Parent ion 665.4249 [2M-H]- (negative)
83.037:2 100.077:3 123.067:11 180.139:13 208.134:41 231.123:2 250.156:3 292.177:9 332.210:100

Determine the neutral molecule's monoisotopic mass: 333.2165. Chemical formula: C17H27N5O2. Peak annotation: 332.210 C17H26N5O2-; 292.177 C14H22N5O2-; 208.134 C12H18NO2-; 180.139 C11H18NO-; 123.067 C5H7N4-. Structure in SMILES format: C1CC1n1cnnc1NC(=O)C1CCC(NC(=O)C(C)(C)C)CC1. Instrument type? Bruker timsTOF Pro 2. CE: 60 eV. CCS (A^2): 274.1.
